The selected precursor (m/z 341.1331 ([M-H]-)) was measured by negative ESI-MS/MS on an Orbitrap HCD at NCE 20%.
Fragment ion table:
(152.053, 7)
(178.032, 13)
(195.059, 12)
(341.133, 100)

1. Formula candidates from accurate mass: C19H22N2O2S (+0.5 ppm), C14H25F2O5P (-1.1 ppm), C11H26N4O4S2 (+2.4 ppm), C14H17F3N6O (-3.6 ppm), C10H23ClN6O5 (-4.3 ppm); 32 CHNOPSFCl formulas within 5 ppm
2. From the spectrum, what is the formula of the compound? C19H22N2O2S
3. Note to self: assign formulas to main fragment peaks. 195.059 C9H11N2OS-; 178.032 C9H8NOS-; 152.053 C8H10NS-
4. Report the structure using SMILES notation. CCC(C(=O)Nc1sc2c(c1C(N)=O)CCCC2)c1ccccc1
5. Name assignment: 2-[(2-phenylbutanoyl)amino]-4,5,6,7-tetrahydro-1-benzothiophene-3-carboxamide
